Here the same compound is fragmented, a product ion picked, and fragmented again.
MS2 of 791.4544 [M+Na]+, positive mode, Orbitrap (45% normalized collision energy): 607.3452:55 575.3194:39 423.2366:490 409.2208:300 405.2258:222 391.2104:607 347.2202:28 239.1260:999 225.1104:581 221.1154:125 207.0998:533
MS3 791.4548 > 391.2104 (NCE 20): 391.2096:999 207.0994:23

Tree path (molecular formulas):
C41H68NaO13+ -(C19H37NaO7)-> C22H31O6+
Empirical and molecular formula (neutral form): C41H68O13. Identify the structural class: Carboxylic acids and derivatives / Tetracarboxylic acids and derivatives. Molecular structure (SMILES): CCC(O)CC1CCC(C(C)C(=O)OC(C)CC2CCC(C(C)C(=O)OC(C)CC3CCC(C(C)C(=O)OC(C)CC4CCC(C(C)C(=O)O)O4)O3)O2)O1.
